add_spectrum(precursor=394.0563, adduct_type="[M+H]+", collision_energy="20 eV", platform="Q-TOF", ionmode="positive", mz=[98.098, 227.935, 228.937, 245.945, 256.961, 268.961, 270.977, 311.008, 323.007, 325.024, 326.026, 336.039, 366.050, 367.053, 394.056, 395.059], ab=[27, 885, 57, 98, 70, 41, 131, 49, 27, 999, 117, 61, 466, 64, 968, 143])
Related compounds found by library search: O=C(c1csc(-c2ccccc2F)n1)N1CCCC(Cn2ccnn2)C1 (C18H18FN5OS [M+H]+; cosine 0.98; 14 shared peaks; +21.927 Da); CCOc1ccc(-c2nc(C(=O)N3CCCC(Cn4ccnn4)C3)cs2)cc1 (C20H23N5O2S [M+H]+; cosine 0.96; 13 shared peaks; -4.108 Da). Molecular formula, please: C16H16ClN5OS2. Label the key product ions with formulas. 325.024 C14H14ClN2OS2+; 311.008 C13H12ClN2OS2+; 270.977 C10H8ClN2OS2+; 256.961 C9H6ClN2OS2+; 227.935 C8H3ClNOS2+. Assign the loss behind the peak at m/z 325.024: C2H3N3. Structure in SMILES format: O=C(c1csc(-c2ccc(Cl)s2)n1)N1CCCC(Cn2ccnn2)C1.
